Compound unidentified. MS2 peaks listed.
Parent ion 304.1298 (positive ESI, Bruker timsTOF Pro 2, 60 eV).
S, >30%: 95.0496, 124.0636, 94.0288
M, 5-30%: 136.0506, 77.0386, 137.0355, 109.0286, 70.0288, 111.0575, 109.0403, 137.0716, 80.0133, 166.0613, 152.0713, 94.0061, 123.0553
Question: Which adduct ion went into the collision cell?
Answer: [M+H]+
Question: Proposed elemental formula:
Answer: C15H17N3O4
Question: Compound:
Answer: 2-methyl-6-[3-(5-methylfuran-2-yl)morpholine-4-carbonyl]-2,3-dihydropyridazin-3-one
Question: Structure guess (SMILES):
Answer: Cc1ccc(C2COCCN2C(=O)c2ccc(=O)n(C)n2)o1
